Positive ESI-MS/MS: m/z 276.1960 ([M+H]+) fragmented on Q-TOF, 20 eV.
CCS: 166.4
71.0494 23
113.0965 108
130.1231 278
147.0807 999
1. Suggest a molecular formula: C17H25NO2
2. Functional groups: phenol; secondary amine; benzene ring
3. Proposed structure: CCC(NC1CCCc2ccc(O)cc21)C1CCCO1
